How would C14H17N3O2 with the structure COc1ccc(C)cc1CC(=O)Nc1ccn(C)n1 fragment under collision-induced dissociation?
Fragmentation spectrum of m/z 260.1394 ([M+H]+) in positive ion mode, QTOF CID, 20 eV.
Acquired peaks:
mid-size peaks:
105.0703 [C8H9+], 260.1393 [C14H18N3O2+]
big peaks:
98.0717 [C4H8N3+], 135.0810 [C9H11O+]
Ion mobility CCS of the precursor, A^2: 160.6
